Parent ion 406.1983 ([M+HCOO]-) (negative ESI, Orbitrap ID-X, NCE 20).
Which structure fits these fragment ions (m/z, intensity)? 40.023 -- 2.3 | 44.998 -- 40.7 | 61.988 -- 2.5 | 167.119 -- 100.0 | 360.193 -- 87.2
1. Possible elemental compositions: C19H27N3O4 (-0.2 ppm), C11H29ClFN7O3 (-1.0 ppm), C14H30F3N3O2S (-2.7 ppm), C17H32NO5P (-4.7 ppm); 21 CHNOPSFCl formulas within 5 ppm
2. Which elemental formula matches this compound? C19H27N3O4
3. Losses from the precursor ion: CH2O2 (formic acid from the adduct) to 360.193
4. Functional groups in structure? amide; methoxy; urea; benzene ring; piperidine
5. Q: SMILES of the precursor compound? CCOc1cc(NC(=O)N2CCC(NC(=O)C3CC3)CC2)ccc1OC
